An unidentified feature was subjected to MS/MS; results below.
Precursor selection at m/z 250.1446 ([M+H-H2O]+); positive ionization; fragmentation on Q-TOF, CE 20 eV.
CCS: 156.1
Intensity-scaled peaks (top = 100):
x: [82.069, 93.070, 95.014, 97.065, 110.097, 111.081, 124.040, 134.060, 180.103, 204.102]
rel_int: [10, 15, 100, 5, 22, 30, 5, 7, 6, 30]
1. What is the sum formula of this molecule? C14H21NO4
2. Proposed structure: CCOC1CC(O)(CNC(=O)c2ccoc2)C1(C)C
